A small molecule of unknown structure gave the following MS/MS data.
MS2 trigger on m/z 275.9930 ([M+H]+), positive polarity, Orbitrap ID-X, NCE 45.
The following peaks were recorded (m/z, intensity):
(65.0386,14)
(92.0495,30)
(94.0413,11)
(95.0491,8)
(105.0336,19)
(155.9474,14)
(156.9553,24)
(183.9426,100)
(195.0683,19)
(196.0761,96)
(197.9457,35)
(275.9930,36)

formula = C13H9NOSe
smiles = O=c1c2ccccc2[se]n1-c1ccccc1
name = ebselen
